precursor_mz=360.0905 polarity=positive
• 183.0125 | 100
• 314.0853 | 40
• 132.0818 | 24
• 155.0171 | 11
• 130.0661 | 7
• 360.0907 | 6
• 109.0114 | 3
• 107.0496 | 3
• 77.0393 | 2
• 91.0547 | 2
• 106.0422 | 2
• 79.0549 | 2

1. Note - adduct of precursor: [M+H]+
2. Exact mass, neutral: 359.0827
3. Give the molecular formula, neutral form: C18H17NO5S
4. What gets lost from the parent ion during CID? CH2O2 (formic acid (or H2O + CO)) to 314.0853
5. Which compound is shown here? 2-(3-methanesulfonylbenzoyl)-1,2,3,4-tetrahydroisoquinoline-3-carboxylic acid
6. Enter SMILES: CS(=O)(=O)c1cccc(C(=O)N2Cc3ccccc3CC2C(=O)O)c1
7. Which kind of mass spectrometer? Bruker timsTOF Pro 2
8. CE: 20/40/60 eV combined
9. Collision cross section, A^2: 183.0
